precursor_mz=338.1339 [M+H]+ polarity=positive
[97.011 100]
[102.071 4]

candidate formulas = C16H20FN3O2S (+1.8 ppm), C11H15N9O4 (+5.7 ppm), C8H16F5N7O2 (-5.8 ppm), C16H15N7O2 (-6.2 ppm), C10H21Cl2N9 (-9.1 ppm); 59 CHNOPSFCl formulas within 10 ppm
formula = C16H20FN3O2S
fragments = 102.071 C5H9FN+; 97.011 C5H5S+
smiles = O=C(NCc1ccoc1)NCC1CC(F)CN1Cc1cccs1
instrument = Bruker timsTOF Pro 2
collision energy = 60 eV
ccs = 175.6
